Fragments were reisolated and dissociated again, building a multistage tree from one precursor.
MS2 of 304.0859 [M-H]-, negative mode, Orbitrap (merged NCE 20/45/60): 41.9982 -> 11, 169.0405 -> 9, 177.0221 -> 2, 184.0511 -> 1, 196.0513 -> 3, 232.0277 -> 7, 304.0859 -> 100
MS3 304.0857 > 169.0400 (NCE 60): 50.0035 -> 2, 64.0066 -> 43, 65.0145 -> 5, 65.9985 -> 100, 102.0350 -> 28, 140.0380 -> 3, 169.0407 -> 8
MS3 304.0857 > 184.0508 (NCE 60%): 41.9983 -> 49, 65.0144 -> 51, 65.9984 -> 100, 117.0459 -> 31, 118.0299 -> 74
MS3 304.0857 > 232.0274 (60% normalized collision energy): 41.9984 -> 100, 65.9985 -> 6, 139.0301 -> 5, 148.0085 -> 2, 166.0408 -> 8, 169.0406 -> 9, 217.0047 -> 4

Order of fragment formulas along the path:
C15H15ClN3O2- -(C5H10ClNO)-> C10H5N2O-
C15H15ClN3O2- -(C5H9ClO)-> C10H6N3O-
C15H15ClN3O2- -(C4H8O)-> C11H7ClN3O-
{"formula": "C15H16ClN3O2", "smiles": "N1(C(=O)c2cn[nH]c2-c2ccccc2Cl)CC(O)(CC)C1"}
